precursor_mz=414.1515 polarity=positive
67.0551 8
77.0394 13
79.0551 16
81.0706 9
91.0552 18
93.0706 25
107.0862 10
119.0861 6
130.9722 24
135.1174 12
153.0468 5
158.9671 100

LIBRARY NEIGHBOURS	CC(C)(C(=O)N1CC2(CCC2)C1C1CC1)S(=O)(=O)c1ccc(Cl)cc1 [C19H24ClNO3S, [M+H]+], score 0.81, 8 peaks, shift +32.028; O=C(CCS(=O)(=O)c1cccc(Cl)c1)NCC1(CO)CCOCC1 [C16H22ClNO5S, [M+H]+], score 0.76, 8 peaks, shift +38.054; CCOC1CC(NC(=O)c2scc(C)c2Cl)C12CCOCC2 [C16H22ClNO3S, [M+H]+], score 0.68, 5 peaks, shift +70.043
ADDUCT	[M+H]+
CANDIDATE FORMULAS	C20H28ClNO4S (+3.5 ppm), C12H25Cl2N9O3 (-3.7 ppm), C24H19F4NO (+9.6 ppm); 151 CHNOPSFCl formulas within 10 ppm
FORMULA	C20H28ClNO4S
FRAGMENTS	158.9671 C6H4ClOS+, 130.9722 C5H4ClS+, 93.0706 C7H9+, 91.0552 C7H7+, 79.0551 C6H7+
SMILES	CC(C)(C(=O)NCC1CCC2(CCCCC2)O1)S(=O)(=O)c1ccc(Cl)cc1
INSTRUMENT	Bruker timsTOF Pro 2
COLLISION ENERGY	60 eV
CCS	197.9
